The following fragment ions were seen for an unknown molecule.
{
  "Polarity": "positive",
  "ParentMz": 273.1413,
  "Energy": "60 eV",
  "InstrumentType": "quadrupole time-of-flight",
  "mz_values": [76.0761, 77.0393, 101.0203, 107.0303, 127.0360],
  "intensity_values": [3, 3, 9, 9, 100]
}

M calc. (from [M+H]+): 273.1413 - 1.0073 = 272.1340 Da
Elemental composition C13H18F2N2O2 (+1.4 ppm, RDBE 5), picked from 18 formulas within 10 ppm.
Interpreting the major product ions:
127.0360 C7H5F2+, loss of C6H14N2O2
76.0761 C3H10NO+, loss of C10H9F2NO
The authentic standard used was 1-[2-(3,4-difluorophenyl)propyl]-3-(1-hydroxypropan-2-yl)urea, C13H18F2N2O2, SMILES CC(CO)NC(=O)NCC(C)c1ccc(F)c(F)c1.
